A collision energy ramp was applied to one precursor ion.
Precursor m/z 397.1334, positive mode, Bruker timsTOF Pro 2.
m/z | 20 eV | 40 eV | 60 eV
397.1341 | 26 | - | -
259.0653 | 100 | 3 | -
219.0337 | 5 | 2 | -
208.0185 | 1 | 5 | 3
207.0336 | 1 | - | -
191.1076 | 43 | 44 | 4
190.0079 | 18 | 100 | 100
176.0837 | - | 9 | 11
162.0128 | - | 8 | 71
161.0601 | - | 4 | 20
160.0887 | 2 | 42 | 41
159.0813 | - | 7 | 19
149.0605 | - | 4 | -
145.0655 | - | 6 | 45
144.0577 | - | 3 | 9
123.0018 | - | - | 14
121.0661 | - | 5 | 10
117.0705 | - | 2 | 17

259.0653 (C12H11N4OS+) is most intense at low collision energy but is overtaken by 190.0079 (C8H4N3OS+) at high collision energy.
Q: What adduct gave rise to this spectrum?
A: [M+H]+
Q: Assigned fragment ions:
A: 259.0653 C12H11N4OS+, 191.1076 C12H15O2+, 190.0079 C8H4N3OS+, 162.0128 C7H4N3S+, 161.0601 C10H9O2+, 159.0813 C11H11O+, 145.0655 C10H9O+, 123.0018 C5H3N2S+
Q: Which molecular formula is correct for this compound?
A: C20H20N4O3S
Q: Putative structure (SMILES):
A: COc1ccc(C2CCCN2C(=O)c2csc(-c3ncccn3)n2)cc1OC
